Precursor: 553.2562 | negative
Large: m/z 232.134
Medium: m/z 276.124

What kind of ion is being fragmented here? [2M-H]-
Top-ranked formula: C15H19NO4
Identify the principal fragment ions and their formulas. 276.124 C15H18NO4-, 232.134 C14H18NO2-
Rings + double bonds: 7
Propose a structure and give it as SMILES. O=C(O)Cc1ccc(NC(=O)CC2CCOCC2)cc1
Known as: 2-{4-[2-(oxan-4-yl)acetamido]phenyl}acetic acid
Instrument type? Bruker timsTOF Pro 2
Collision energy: stepped 20/40/60 eV
CCS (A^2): 287.0
